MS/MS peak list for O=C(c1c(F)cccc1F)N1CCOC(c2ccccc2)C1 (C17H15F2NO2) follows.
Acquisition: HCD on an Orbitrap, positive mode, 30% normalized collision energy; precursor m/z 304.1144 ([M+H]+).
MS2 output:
ProductMz	Relative intensity	Annotation
72.0443	4	C3H6NO+
105.0700	3	C8H9+
117.0700	2	C9H9+
129.0699	6	C10H9+
135.0442	3
139.0356	4
141.0148	100	C7H3F2O+
146.0966	18	C10H12N+
184.0572	3	C9H8F2NO+
185.0412	51	C9H7F2O2+
195.0591	2
197.0763	4
217.0827	21
286.1046	15	C17H14F2NO+
304.1148	9	C17H16F2NO2+
